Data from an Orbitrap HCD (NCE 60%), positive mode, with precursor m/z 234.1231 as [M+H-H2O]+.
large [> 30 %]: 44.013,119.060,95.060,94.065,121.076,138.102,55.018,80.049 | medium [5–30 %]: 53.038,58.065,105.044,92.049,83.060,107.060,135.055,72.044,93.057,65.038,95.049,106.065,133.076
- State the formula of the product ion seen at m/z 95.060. C5H7N2+
- Anyone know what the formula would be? C12H17N3O3
- how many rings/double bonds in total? 6
- What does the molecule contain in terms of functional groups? carboxylic acid, lactam, pyrazole
- Resolved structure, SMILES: CCN1C(=O)CCC(C(=O)O)C1c1cnn(C)c1
- Title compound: 1-ethyl-2-(1-methyl-1H-pyrazol-4-yl)-6-oxopiperidine-3-carboxylic acid
